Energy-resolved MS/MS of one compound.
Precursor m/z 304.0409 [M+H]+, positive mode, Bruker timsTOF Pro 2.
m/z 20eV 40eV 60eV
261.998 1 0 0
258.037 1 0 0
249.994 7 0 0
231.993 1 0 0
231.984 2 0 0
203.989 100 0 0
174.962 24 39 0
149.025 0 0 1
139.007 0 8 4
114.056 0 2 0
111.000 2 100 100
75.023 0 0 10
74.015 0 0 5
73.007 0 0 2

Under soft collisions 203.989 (C7H7ClNO2S+) leads; under hard collisions 111.000 (C6H4Cl+) leads.
- Can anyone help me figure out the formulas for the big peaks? 203.989 C7H7ClNO2S+, 174.962 C6H4ClO2S+, 111.000 C6H4Cl+
- Determine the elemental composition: C12H14ClNO4S
- Proposed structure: O=C(O)CN(CC1CC1)S(=O)(=O)c1cccc(Cl)c1
- Library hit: 2-[N-(cyclopropylmethyl)-3-chlorobenzenesulfonamido]acetic acid
